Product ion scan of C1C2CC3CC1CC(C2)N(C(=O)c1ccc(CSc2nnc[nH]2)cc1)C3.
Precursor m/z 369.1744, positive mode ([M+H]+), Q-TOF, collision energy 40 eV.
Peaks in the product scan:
# 5 to 30%
225.1644	105.0709	131.0865	148.1134	143.0863	119.0511	223.1479	133.1019
# over 30%
268.1702	91.0548	240.1751	150.1287
